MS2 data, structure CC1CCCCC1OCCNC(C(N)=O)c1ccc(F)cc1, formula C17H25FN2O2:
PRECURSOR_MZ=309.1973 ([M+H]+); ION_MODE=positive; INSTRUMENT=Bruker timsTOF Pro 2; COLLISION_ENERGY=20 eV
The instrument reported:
97.1015 11
124.0559 11
150.0715 5
152.0510 17
168.0823 76
178.0663 2
195.0932 13
196.0893 3
213.1039 100
264.1761 16
309.1978 40
